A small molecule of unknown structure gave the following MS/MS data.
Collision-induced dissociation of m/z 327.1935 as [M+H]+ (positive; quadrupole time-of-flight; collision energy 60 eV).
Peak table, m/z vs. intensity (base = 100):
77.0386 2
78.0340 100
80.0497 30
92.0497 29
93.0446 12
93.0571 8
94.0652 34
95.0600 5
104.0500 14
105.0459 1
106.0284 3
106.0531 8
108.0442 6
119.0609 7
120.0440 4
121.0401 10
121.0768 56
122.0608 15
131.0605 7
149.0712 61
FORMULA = C17H22N6O
GROUPS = amide; aniline nitrogen; pyridine
SMILES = CN(C)c1ncccc1C(=O)N1CCCN(c2cccnn2)CC1
NAME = N,N-dimethyl-3-[4-(pyridazin-3-yl)-1,4-diazepane-1-carbonyl]pyridin-2-amine
